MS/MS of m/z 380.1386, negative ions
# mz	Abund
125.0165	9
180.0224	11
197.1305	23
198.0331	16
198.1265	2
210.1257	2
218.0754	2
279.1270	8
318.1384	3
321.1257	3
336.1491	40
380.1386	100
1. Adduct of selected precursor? [M-H]-
2. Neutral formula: C18H24ClN3O4
3. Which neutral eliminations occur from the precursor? CO2 (carbon dioxide) to 336.1491
4. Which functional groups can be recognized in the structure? carboxylic acid; amide; urea; benzene ring; piperidine; aryl chloride
5. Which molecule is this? 2-{N-[(4-chlorophenyl)methyl]-1-[1-(dimethylcarbamoyl)piperidin-4-yl]formamido}acetic acid
6. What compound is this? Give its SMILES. CN(C)C(=O)N1CCC(C(=O)N(CC(=O)O)Cc2ccc(Cl)cc2)CC1
7. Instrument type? Bruker timsTOF Pro 2
8. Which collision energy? 20 eV
9. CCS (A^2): 201.0
